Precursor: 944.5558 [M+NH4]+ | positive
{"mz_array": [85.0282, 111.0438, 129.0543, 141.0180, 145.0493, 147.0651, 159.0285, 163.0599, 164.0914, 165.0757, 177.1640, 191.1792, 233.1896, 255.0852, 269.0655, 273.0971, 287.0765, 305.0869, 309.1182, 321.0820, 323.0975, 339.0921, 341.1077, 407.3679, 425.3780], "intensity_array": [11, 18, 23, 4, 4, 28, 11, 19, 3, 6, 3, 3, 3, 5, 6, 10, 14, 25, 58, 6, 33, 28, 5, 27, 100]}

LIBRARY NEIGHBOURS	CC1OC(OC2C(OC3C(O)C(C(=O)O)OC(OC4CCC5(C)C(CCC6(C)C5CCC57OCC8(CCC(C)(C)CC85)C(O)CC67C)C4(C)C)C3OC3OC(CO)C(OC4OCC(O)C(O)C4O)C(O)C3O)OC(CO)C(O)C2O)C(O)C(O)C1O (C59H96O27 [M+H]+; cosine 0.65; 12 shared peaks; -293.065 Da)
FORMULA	C48H78O17
FRAGMENTS	425.3780 C30H49O+; 407.3679 C30H47+; 323.0975 C12H19O10+; 309.1182 C12H21O9+; 147.0651 C6H11O4+
RDBE	10
CLASS	Lipids and lipid-like molecules > Prenol lipids > Terpene glycosides
SMILES	C1(CO)OC(OC2C(OC3CCC4(C)C(CCC5(C)C4CC=C4C6CC(C)(C)CC(O)C6(C)CCC45C)C3(C)C)OC(C(=O)O)C(O)C2O)C(OC2OC(C)C(O)C(O)C2O)C(O)C1O
INSTRUMENT	Orbitrap ID-X
COLLISION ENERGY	15% (normalized)
